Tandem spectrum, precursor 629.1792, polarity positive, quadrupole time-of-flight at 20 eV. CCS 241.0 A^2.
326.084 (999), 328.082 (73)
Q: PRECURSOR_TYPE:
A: [2M+Na]+
Q: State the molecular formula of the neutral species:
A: C13H18FNO4S
